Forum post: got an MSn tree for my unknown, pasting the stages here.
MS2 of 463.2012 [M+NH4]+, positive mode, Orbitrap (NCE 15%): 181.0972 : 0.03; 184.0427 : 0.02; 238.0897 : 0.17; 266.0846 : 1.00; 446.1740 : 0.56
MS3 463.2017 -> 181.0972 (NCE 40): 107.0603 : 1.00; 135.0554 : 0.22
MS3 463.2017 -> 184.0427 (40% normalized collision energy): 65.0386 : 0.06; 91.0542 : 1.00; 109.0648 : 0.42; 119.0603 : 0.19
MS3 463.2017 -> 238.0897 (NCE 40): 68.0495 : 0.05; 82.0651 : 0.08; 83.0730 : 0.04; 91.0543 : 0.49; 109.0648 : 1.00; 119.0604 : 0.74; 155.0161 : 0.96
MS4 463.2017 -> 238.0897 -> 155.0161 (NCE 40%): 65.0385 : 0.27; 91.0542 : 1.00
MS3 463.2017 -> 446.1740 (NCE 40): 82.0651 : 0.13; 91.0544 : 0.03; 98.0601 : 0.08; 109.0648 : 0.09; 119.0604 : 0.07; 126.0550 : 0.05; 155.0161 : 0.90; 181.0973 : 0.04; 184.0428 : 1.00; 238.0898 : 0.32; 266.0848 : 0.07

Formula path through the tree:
C22H31N4O5S+ -(C13H18N2O3S)-> C9H13N2O2+
C22H31N4O5S+ -(C14H21N3O3)-> C8H10NO2S+
C22H31N4O5S+ -(C10H15N3O3)-> C12H16NO2S+ -(C5H9N)-> C7H7O2S+
C22H31N4O5S+ -(H3N)-> C22H28N3O5S+
1. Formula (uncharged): C22H27N3O5S
2. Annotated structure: CCOC(=O)Nc1ccc(NC(=O)C2CCN(S(=O)(=O)c3ccc(C)cc3)CC2)cc1
